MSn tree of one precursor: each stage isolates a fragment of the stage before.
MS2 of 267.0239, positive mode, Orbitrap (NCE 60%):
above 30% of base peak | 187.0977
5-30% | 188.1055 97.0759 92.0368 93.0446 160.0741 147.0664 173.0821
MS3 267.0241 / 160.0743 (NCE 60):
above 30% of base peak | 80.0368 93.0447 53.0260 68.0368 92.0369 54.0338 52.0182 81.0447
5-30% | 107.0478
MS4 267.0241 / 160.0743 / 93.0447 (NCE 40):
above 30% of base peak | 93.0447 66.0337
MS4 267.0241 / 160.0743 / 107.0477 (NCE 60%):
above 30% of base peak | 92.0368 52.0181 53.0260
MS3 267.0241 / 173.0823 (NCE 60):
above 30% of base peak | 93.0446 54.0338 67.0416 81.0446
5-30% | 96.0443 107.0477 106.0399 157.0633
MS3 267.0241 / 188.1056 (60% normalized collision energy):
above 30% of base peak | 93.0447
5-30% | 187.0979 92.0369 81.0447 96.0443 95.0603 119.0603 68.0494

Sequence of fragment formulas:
C10H12BrN4+, minus C2H4Br gives C8H8N4+, minus C3H3N2 gives C5H5N2+
C10H12BrN4+, minus C2H4Br gives C8H8N4+, minus C3H3N gives C5H5N3+
C10H12BrN4+, minus CH3Br gives C9H9N4+
C10H12BrN4+, minus Br gives C10H12N4+
Question: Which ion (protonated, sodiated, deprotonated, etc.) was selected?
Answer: [M+H]+
Question: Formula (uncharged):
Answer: C10H11BrN4
Question: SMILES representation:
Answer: Brc1c[nH]c(-c2nnc3n2CCCC3)c1
